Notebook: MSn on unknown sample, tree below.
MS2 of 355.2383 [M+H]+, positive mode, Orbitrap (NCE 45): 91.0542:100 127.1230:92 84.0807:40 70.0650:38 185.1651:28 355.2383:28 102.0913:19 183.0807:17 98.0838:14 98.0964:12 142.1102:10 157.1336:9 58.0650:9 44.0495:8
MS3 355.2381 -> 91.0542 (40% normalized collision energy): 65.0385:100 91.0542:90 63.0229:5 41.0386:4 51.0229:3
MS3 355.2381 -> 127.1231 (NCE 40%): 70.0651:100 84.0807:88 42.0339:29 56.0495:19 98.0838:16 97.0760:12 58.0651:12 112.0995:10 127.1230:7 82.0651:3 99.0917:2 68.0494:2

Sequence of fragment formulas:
C22H31N2O2+ -(C15H24N2O2)-> C7H7+
C22H31N2O2+ -(C15H16O2)-> C7H15N2+
formula	C22H30N2O2
smiles	OCCCN1CCN(CCCOc2ccccc2-c2ccccc2)CC1
